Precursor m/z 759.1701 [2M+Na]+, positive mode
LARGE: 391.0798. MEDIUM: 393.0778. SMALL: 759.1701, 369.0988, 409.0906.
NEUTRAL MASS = 368.0903
FORMULA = C18H16ClF3N2O
FRAGMENTS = 391.0798 C18H16ClF3N2NaO+
INSTRUMENT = Bruker timsTOF Pro 2
COLLISION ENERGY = 20 eV
CCS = 268.5
